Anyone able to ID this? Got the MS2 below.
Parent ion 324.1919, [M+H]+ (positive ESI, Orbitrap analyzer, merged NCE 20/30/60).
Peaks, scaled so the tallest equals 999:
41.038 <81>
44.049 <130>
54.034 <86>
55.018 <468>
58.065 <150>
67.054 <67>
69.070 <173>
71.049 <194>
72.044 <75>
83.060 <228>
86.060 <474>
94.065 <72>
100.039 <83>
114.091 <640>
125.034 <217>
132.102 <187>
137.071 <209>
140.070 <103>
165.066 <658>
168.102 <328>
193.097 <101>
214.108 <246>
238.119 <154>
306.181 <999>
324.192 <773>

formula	C16H25N3O4
smiles	O=C(CCc1nc(C2CCCC2)no1)N1CCOCC1CCO
